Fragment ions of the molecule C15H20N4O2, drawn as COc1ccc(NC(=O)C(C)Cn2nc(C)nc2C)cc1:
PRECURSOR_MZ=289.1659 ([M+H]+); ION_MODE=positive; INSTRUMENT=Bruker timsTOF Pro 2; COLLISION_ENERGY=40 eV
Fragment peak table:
122.061	100
98.071	16
136.076	7
164.107	6
192.102	5
150.056	3
95.049	3
